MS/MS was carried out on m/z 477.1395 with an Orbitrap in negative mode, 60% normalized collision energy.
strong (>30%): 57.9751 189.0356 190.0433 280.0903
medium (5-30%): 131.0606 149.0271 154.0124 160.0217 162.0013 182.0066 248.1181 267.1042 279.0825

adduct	[M+HCOO]-
neutral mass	432.1420
formula	C24H21FN4OS
fragments	248.1181 C16H14N3-, 162.0013 C8H4NOS-, 57.9751 CNS-
rdbe	16
groups	amide, thioether, benzene ring, aryl fluoride
smiles	O=C(CSc1nnc(Cc2ccccc2)n1Cc1ccccc1)Nc1ccc(F)cc1
